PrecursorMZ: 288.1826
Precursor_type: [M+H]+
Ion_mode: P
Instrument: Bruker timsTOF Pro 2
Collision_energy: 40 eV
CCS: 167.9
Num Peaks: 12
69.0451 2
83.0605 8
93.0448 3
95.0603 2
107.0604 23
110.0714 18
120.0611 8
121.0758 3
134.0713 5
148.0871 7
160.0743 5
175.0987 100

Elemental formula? C15H21N5O. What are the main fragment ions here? 175.0987 C9H11N4+; 148.0871 C8H10N3+; 134.0713 C7H8N3+; 110.0714 C5H8N3+; 83.0605 C4H7N2+. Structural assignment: Cn1ccnc1C(NC(=O)CC1CCC1)c1nccn1C.
